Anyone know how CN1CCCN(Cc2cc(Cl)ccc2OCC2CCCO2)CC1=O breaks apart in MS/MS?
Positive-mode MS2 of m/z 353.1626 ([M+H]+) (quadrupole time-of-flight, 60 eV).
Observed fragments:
m/z|Relative intensity %
146.0732|100.0
125.0161|97.7
115.0551|62.9
117.0707|57.7
131.0499|51.0
145.0661|36.1
91.0549|34.5
155.0264|22.5
153.0472|22.4
141.0110|19.9
179.0265|19.6
89.0393|13.3
139.0316|13.0
77.0393|10.1
113.0165|9.8
129.0704|9.8
